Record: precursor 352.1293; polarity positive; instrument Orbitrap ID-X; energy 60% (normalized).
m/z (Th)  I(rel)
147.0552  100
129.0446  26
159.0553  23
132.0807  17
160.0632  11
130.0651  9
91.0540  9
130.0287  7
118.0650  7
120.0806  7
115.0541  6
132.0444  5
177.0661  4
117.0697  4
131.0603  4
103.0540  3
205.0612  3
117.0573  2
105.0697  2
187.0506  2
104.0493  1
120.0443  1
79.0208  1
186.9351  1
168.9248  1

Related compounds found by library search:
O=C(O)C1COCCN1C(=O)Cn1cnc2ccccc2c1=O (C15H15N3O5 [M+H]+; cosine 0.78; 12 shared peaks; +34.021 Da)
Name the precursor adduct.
[M+H]+
Neutral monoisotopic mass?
351.1219
Candidate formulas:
C19H17N3O4 (+0.3 ppm), C11H18F5N3O4 (+0.8 ppm), C14H20F3N3O2S (-2.3 ppm), C14H18ClN7O2 (+2.8 ppm); 37 CHNOPSFCl formulas within 5 ppm
What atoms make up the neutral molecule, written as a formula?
C19H17N3O4
Annotate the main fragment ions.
160.0632 C9H8N2O+; 159.0553 C9H7N2O+; 147.0552 C8H7N2O+; 132.0807 C9H10N+; 130.0651 C9H8N+; 130.0287 C8H4NO+; 129.0446 C8H5N2+; 91.0540 C7H7+
Chemotaxonomic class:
Organic acids and derivatives > Carboxylic acids and derivatives > Amino acids, peptides, and analogues
Which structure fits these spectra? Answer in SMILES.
O=C(Cn1cnc2ccccc2c1=O)NC(Cc1ccccc1)C(=O)O
